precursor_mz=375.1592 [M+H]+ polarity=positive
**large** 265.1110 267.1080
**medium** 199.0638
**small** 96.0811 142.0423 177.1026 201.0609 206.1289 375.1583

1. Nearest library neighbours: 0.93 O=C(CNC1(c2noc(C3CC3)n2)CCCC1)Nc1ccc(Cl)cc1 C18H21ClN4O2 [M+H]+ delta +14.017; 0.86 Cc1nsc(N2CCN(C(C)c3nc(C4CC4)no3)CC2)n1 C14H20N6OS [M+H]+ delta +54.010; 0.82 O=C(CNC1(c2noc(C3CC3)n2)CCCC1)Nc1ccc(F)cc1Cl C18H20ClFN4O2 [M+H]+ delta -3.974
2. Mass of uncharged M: 374.1510
3. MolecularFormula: C19H23ClN4O2
4. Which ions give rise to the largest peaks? 265.1110 C14H18ClN2O+, 206.1289 C11H16N3O+, 199.0638 C9H12ClN2O+, 96.0811 C6H10N+
5. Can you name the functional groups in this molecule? amide, secondary amine, benzene ring, aryl chloride
6. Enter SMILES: Cc1ccc(NC(=O)CNC2(c3noc(C4CC4)n3)CCCC2)cc1Cl
7. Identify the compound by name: N-(3-chloro-4-methylphenyl)-2-{[1-(5-cyclopropyl-1,2,4-oxadiazol-3-yl)cyclopentyl]amino}acetamide
8. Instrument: Bruker timsTOF Pro 2
9. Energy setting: 20 eV
10. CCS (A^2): 191.3
